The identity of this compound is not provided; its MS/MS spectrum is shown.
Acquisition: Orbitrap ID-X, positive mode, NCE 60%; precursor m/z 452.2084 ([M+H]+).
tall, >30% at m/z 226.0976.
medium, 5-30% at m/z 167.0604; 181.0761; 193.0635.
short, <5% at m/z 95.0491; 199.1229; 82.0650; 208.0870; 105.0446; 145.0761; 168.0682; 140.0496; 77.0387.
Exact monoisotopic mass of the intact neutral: 451.2008
What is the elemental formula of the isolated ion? C27H26N5O2+
MS2 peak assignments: 226.0976 C13H12N3O+, 193.0635 C12H7N3+, 181.0761 C12H9N2+, 167.0604 C11H7N2+, 95.0491 C6H7O+
Composition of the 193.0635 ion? C12H7N3+
Q: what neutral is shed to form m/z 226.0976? C14H14N2O
Suggest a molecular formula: C27H25N5O2
DBE: 18
Which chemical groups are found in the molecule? amide; lactam; benzene ring; pyridine; piperidine; pyrazole
2D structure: Cc1nn(-c2ccccc2)c2nc(C(=O)N3CCC(C4C(=O)Nc5ccccc54)CC3)ccc12
